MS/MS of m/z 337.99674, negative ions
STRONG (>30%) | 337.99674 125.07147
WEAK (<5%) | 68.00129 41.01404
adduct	[M-H]-
neutral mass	339.0041
formula	C13H14BrN3OS
smiles	CC(C)CC(=O)Nc1nc(-c2ccc(Br)cc2)ns1
instrument	Orbitrap ID-X
collision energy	merged NCE 20/45/60
